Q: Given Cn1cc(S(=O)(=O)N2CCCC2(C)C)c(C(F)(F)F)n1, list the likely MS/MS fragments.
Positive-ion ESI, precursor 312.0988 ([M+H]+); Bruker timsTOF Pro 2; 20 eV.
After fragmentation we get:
Big peaks: 83.086,242.021
Mid-size peaks: 212.995,222.014,312.100
